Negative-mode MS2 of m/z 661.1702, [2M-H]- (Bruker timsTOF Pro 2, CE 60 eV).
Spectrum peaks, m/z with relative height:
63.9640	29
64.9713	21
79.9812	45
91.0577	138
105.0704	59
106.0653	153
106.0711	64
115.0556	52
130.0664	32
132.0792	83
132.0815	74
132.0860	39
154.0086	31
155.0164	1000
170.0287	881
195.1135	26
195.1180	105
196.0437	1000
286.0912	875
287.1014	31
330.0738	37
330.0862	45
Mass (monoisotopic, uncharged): 331.0878
Formula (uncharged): C17H17NO4S
Can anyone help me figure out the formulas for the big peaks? 196.0437 C9H10NO2S-; 170.0287 C7H8NO2S-; 155.0164 C7H7O2S-
Structural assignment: C1c2ccccc2C1CNS(=O)(=O)c1ccc(C)c(C(=O)O)c1
Compound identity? 5-[({bicyclo[4.2.0]octa-1,3,5-trien-7-yl}methyl)sulfamoyl]-2-methylbenzoic acid
